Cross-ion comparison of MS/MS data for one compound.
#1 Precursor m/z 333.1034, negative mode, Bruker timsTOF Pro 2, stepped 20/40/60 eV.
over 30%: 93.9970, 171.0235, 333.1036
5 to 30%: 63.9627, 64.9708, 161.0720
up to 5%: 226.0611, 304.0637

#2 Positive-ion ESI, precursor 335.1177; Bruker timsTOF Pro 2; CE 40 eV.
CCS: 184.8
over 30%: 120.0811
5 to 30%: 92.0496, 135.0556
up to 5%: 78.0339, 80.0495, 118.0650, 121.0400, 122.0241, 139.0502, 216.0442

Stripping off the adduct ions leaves 334.1107 from 333.1034 as [M-H]-; 334.1104 from 335.1177 as [M+H]+.
Based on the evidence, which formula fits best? C15H18N4O3S. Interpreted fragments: from the [M+H]+ precursor, 135.0556 C7H7N2O+; 120.0811 C8H10N+; 92.0496 C6H6N+; 78.0339 C5H4N+. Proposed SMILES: CCC(NC(=O)c1ccc(S(=O)(=O)NC)nc1)c1ccccn1.
